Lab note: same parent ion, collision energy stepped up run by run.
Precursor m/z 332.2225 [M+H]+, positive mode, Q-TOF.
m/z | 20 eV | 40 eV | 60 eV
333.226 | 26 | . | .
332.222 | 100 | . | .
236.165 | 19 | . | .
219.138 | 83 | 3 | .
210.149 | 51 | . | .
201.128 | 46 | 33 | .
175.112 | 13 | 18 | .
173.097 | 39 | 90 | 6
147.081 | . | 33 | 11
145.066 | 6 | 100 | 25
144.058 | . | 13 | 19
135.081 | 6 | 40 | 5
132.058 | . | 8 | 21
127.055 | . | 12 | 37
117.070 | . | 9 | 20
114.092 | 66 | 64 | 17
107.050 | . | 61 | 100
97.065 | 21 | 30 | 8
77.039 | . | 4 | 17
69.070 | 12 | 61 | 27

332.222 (C20H30NO3+) rules the low-energy spectrum, and 107.050 (C7H7O+) rules the high-energy one.
Fragments: 236.165 C14H22NO2+, 219.138 C14H19O2+, 210.149 C12H20NO2+, 201.128 C14H17O+, 175.112 C12H15O+, 173.097 C12H13O+, 147.081 C10H11O+, 145.066 C10H9O+
Formula: C20H29NO3
Smiles: c1cc(C2(CNC(=O)C3CCCC3)CCOCC2)ccc1OCC
